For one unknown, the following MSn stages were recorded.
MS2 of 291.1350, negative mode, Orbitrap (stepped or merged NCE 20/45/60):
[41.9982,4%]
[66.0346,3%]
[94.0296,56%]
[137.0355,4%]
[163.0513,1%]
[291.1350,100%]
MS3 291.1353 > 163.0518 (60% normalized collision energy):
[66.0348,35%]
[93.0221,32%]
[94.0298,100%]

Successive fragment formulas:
C15H19N2O4- -(C7H12O2)-> C8H7N2O2-
1. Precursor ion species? [M-H]-
2. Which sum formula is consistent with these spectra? C15H20N2O4
3. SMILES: O=C(NC1CCOC2(CCOCC2)C1)c1cncc(O)c1
